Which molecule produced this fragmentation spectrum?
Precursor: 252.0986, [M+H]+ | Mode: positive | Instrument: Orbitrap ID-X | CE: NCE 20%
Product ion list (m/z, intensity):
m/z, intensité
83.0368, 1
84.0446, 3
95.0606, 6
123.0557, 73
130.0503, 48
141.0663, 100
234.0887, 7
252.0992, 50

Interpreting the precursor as [M+H]+ gives M = 252.0986 - 1.0073, i.e. 251.0913 Da.
At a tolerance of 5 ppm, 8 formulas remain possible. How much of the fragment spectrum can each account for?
C8H14FN3O5 -1.7 ppm, 69%
C11H13N3O4 +2.9 ppm, 97%
C9H15F2N3OS +3.7 ppm, 55%
Note: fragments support C11H13N3O4 best. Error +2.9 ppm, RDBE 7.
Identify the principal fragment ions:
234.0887 C11H12N3O3+, loss of water (H2O)
141.0663 C6H9N2O2+, loss of C5H5NO2
130.0503 C5H8NO3+, loss of C6H6N2O
123.0557 C6H7N2O+, loss of C5H7NO3
95.0606 C5H7N2+, loss of C6H7NO4
Each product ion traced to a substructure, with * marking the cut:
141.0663 *OCc1n[nH]c(C)cc1=O
130.0503 *OC(=O)C1CNC(=O)C1
123.0557 *Cc1n[nH]c(C)cc1=O
Structure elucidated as Cc1cc(=O)c(COC(=O)C2CNC(=O)C2)n[nH]1; its formula is C11H13N3O4.
